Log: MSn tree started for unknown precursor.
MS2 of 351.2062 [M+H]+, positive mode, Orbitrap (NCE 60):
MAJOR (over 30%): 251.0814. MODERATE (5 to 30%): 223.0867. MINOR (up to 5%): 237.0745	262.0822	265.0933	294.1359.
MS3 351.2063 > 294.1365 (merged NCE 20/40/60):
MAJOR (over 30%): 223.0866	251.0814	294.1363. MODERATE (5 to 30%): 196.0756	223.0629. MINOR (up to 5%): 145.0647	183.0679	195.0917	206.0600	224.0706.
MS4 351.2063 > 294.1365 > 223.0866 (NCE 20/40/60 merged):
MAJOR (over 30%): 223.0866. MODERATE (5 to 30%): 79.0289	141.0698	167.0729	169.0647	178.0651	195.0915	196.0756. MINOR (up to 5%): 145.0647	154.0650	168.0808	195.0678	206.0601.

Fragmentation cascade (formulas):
C22H27N2O2+ -(C4H9)-> C18H18N2O2+ -(C4H7O)-> C14H11N2O+
Formula	C22H26N2O2
Class	Anthraquinones
Smiles	CCCCNc1ccc(NCCCC)c2c1C(=O)c1ccccc1C2=O
Name	Solvent blue 35
